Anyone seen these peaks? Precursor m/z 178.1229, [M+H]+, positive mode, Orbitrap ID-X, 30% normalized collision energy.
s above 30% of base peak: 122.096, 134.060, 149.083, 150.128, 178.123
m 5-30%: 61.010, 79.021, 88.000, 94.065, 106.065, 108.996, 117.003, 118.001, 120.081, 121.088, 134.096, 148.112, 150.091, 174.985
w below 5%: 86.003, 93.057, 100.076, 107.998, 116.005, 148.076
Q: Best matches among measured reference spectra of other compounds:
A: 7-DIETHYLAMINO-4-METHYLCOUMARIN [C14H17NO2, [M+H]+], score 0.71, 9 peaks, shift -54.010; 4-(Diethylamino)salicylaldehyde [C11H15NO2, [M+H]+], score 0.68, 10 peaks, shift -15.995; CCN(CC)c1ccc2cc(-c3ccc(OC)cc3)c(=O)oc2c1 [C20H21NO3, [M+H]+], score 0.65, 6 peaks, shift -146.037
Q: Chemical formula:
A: C11H15NO
Q: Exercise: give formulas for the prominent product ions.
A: 150.128 C10H16N+, 149.083 C9H11NO+, 148.112 C10H14N+, 134.060 C8H8NO+, 122.096 C8H12N+, 121.088 C8H11N+, 120.081 C8H10N+, 94.065 C6H8N+
Q: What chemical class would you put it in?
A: Benzenoids > Benzene and substituted derivatives > Benzoyl derivatives
Q: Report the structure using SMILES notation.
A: CCN(CC)c1ccc(C=O)cc1
Q: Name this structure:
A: 4-(Diethylamino)benzaldehyde
